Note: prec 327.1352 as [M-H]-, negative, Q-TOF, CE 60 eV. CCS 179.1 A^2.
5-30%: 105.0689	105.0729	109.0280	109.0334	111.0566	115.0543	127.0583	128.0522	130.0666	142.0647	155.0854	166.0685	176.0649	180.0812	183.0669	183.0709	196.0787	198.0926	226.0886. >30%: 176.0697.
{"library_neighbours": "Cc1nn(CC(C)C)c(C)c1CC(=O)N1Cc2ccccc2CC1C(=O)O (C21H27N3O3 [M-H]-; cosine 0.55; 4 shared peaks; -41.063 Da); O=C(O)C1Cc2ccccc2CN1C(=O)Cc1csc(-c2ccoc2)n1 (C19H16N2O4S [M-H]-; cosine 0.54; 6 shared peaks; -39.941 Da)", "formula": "C18H20N2O4", "precursor_ion": "C18H19N2O4-", "fragments": "130.0666 C9H8N-, 128.0522 C9H6N-, 127.0583 C10H7-", "smiles": "Cc1noc(C)c1C(C)C(=O)N1Cc2ccccc2CC1C(=O)O"}
